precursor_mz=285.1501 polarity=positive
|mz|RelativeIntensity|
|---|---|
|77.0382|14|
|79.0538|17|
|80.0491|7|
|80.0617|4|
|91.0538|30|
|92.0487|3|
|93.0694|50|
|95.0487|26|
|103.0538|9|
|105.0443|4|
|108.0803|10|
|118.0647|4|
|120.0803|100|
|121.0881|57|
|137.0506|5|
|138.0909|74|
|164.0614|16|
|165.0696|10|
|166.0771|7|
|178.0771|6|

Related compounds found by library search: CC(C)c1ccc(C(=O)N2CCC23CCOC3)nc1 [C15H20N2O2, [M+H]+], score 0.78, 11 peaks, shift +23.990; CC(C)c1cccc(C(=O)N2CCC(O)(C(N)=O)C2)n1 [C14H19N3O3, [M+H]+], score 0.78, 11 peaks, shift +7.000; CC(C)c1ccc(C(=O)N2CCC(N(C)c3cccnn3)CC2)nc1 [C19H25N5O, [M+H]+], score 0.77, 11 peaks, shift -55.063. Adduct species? [M+H]+. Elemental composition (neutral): C16H17FN4. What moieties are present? benzene ring, pyridine, imidazole, aryl fluoride. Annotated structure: Cc1ccc(CNc2nc3ccc(F)cc3n2C)nc1C. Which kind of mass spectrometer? Orbitrap ID-X. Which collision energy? NCE 60%.
